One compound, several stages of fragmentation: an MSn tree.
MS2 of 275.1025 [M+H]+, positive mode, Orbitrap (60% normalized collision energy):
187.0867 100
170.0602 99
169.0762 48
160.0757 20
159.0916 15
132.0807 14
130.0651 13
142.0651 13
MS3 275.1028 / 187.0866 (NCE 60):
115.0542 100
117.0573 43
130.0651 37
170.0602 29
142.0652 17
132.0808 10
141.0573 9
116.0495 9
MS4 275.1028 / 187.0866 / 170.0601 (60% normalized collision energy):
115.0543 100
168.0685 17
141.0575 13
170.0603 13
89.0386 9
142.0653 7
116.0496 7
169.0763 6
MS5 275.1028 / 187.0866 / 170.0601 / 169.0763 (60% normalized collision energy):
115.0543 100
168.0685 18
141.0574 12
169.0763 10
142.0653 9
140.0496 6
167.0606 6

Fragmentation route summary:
C14H15N2O4+, minus C3H4O3 gives C11H11N2O+, minus H3N gives C11H8NO+
formula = C14H14N2O4
class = Amino acids, peptides, and analogues
smiles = CC(=O)NC(Cc1c[nH]c2ccccc(=O)c12)C(=O)O
